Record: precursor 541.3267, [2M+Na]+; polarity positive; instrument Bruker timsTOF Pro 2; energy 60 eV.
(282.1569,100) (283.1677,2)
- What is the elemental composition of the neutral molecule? C15H21N3O
- Annotate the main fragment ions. 282.1569 C15H21N3NaO+
- Structure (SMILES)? n1ccnc(C(=O)N2CCC3(CCCCC3)CC2)c1
